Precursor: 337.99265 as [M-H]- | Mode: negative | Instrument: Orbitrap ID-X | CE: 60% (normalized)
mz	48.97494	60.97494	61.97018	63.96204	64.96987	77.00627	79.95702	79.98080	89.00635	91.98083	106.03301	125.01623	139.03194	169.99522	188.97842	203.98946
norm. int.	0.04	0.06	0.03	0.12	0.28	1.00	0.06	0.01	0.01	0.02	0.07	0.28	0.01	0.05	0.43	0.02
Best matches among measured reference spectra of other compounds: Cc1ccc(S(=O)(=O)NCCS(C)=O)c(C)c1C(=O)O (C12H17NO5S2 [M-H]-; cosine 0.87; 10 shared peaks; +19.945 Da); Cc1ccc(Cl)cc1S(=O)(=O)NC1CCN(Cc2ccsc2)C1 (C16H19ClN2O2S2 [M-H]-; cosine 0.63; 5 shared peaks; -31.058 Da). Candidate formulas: C11H14ClNO5S2 (-0.8 ppm), C11H9Cl2F2N3O3 (+3.0 ppm), C18H7F2NS2 (+3.3 ppm), C9H11Cl2F4N3S (+3.7 ppm); 52 CHNOPSFCl formulas within 5 ppm. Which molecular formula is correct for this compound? C11H14ClNO5S2. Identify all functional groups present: carboxylic acid; sulfonamide; benzene ring; aryl chloride. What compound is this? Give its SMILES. Cc1c(C(=O)O)cc(Cl)cc1S(=O)(=O)NCC[S+](C)[O-].
